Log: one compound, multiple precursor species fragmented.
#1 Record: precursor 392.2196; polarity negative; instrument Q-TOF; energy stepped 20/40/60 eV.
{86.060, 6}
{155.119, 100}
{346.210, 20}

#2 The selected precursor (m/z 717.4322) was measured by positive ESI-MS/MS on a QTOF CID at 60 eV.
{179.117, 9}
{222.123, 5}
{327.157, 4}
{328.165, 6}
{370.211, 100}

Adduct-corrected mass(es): 347.2214 from 392.2196 as [M+HCOO]-; 347.2215 from 717.4322 as [2M+Na]+.
Question: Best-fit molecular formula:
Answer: C19H29N3O3
Question: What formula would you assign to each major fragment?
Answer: from the [2M+Na]+ precursor, 370.211 C19H29N3NaO3+, 179.117 C10H15N2O+
Question: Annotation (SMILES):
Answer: CCNC(=O)C1CCCN(C(=O)NCc2ccccc2OC(C)C)C1
